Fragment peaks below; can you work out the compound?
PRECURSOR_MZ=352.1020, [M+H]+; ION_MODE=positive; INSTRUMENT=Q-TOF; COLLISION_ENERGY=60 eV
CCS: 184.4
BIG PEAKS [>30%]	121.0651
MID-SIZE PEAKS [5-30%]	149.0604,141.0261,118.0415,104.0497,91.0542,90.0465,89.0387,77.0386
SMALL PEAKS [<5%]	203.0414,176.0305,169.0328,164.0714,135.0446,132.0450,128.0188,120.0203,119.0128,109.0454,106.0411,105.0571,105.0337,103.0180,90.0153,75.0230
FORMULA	C15H12F3N5O2
SMILES	COC(=O)c1ccc(CNc2ccc3nnc(C(F)(F)F)n3n2)cc1
